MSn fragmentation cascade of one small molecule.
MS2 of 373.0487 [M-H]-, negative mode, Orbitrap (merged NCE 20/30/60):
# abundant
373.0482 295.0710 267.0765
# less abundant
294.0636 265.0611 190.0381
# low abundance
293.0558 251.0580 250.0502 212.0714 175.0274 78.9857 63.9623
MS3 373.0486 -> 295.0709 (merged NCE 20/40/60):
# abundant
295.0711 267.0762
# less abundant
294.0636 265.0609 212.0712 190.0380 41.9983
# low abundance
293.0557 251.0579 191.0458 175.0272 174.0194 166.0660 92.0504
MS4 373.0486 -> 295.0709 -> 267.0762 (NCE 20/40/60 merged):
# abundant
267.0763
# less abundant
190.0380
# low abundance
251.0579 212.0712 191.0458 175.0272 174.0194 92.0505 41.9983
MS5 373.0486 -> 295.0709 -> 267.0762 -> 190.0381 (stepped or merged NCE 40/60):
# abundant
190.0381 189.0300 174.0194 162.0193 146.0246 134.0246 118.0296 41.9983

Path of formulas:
C17H13N2O6S- -(CH2O2S)-> C16H11N2O4- -(CO)-> C15H11N2O3- -(C6H5)-> C9H6N2O3-
Which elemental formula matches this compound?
C17H14N2O6S
Compound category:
Organoheterocyclic compounds > Benzopyrans > 1-benzopyrans
Compound:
Iguratimod
Suggested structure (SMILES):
CS(=O)(=O)Nc1cc2occ(NC=O)c(=O)c2cc1Oc1ccccc1
